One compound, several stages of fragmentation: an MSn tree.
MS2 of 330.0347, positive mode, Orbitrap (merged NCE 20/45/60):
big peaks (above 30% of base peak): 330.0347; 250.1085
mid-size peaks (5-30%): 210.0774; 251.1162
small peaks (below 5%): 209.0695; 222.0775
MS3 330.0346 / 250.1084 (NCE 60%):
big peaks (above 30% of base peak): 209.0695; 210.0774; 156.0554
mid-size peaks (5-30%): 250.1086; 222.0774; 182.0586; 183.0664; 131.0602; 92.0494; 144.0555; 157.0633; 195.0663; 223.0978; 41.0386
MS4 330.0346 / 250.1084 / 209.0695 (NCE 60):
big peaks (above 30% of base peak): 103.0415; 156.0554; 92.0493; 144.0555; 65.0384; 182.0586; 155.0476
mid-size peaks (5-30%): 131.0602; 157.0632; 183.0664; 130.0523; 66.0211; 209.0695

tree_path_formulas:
C14H13BrN5+, minus BrH gives C14H12N5+, minus C3H5 gives C11H7N5+
Which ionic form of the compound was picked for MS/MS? [M+H]+
Deduce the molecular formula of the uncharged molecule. C14H12BrN5
Molecular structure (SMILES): Brc1ccccc1Nc1ncnc2c1ncn2C1CC1
